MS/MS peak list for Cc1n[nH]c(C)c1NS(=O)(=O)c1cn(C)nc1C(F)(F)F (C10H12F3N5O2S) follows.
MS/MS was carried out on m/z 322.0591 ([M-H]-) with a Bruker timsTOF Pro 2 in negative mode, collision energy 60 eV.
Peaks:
strong (>30%): 149.033 [C5H4F3N2-] 109.021 [C5H2FN2-] 106.004
medium (5-30%): 134.010 129.026 89.015
weak (<5%): 87.005 85.997 68.996 [CF3-]
